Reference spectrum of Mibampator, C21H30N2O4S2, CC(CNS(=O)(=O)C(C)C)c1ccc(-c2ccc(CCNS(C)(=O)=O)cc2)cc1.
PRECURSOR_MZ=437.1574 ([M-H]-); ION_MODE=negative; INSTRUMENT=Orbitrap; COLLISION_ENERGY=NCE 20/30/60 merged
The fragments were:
strong (>30%): 93.996 [CH4NO2S-] 302.121 [C17H20NO2S-] 330.152 [C19H24NO2S-] 437.156 [C21H29N2O4S2-]
medium (5-30%): 63.962 [O2S-] 78.985 [CH3O2S-] 79.981 [H2NO2S-] 122.028 [C3H8NO2S-]
